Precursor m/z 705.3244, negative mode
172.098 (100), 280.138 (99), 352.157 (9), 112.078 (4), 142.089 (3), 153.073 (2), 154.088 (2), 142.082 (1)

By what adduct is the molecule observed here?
[2M-H]-
Molecular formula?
C18H27NO4S
Elemental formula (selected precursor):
C36H53N2O8S2-
Which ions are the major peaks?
352.157 C18H26NO4S-, 280.138 C15H22NO2S-, 172.098 C8H14NO3-
2D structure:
Cc1cc(CCCC(=O)N(CCC(=O)O)C2CCOCC2)c(C)s1
MS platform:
Bruker timsTOF Pro 2
Energy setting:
60 eV
Collision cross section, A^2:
269.4
